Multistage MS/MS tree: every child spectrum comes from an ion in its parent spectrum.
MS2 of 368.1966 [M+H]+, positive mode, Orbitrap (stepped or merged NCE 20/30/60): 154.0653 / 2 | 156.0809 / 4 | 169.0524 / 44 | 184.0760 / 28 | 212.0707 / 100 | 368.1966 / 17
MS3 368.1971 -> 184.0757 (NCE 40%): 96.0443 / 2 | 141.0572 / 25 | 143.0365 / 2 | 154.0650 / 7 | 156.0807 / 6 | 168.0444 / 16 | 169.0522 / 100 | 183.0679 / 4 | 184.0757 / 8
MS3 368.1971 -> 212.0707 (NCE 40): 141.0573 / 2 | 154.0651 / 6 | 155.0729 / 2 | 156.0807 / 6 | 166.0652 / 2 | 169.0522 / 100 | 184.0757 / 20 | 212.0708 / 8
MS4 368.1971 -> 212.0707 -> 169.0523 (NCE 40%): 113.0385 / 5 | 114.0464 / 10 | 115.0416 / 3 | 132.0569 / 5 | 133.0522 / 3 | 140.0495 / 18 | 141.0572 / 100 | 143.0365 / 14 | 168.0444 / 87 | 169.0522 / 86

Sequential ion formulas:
C21H26N3O3+ -(C9H16N2O2)-> C12H10NO+
C21H26N3O3+ -(C8H16N2O)-> C13H10NO2+ -(C2H3O)-> C11H7NO+
Determine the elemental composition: C21H25N3O3. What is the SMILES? c1(-c2ccccn2)cc(C(=O)N2CCC(N(C)C(C)=O)CC2)ccc1OC.
